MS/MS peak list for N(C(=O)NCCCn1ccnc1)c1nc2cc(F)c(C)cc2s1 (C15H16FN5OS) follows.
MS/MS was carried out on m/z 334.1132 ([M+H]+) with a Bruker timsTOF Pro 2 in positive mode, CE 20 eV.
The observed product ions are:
big peaks (above 30% of base peak)	152.0825
mid-size peaks (5-30%)	266.0763	126.1030	334.1156
small peaks (below 5%)	183.0392
CCS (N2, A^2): 184.4
